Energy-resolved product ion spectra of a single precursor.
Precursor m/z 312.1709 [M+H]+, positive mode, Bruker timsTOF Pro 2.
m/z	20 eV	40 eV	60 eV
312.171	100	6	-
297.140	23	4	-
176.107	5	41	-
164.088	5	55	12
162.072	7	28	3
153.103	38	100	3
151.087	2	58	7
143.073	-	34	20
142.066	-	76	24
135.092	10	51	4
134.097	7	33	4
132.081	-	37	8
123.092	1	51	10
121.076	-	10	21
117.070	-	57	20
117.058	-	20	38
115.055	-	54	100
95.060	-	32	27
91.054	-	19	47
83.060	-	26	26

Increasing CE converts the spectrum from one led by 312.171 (C18H22N3O2+) to one led by 115.055 (C9H7+).
Major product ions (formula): 176.107 C11H14NO+; 153.103 C8H13N2O+; 151.087 C8H11N2O+; 143.073 C10H9N+; 142.066 C10H8N+; 135.092 C8H11N2+; 134.097 C9H12N+; 132.081 C9H10N+. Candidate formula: C18H21N3O2. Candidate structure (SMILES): Cn1nccc1C1OCCC1C(=O)NCC1Cc2ccccc21.
